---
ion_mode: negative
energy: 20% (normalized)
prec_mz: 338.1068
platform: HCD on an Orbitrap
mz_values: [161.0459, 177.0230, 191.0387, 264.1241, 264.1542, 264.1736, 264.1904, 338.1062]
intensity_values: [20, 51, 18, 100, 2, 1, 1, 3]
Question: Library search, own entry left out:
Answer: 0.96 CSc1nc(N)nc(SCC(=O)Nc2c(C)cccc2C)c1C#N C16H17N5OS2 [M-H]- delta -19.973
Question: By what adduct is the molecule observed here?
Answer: [M-H]-
Question: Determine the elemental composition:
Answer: C17H17N5OS
Question: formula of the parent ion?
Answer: C17H16N5OS-
Question: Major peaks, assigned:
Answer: 191.0387 C8H7N4S-, 177.0230 C7H5N4S-
Question: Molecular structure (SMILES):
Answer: Cc1ccc(C)c(NC(=O)CSc2ncnc3nc(C)ncc23)c1
